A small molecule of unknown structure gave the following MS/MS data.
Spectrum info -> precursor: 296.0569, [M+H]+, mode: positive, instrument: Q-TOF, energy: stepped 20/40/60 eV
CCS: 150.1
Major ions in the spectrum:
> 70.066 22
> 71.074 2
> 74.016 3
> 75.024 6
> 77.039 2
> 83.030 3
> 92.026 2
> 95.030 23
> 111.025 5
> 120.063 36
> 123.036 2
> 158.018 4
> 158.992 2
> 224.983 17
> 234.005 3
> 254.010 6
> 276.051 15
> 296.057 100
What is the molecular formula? C11H12F3NO3S
Compound: 1-[2-(trifluoromethoxy)benzenesulfonyl]pyrrolidine
Predicted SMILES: FC(F)(F)Oc1ccccc1S(=O)(=O)N1CCCC1
